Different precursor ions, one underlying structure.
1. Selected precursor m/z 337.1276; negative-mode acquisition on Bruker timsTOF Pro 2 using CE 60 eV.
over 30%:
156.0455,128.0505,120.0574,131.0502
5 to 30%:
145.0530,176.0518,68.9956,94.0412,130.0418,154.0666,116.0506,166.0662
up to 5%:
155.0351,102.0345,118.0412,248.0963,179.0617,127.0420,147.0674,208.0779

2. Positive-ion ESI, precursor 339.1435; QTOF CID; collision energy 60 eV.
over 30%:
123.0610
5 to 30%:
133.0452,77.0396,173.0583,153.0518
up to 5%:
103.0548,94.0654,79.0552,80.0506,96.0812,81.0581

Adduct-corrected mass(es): 338.1349 from 337.1276 as [M-H]-; 338.1362 from 339.1435 as [M+H]+.
Q: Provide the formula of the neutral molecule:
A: C16H17F3N4O
Q: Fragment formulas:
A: from the [M+H]+ precursor, 173.0583 C9H8F3+; 133.0452 C9H6F+
Q: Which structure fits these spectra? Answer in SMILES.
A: Cc1cccc(C(NC(=O)C2CCc3[nH]nnc3C2)C(F)(F)F)c1
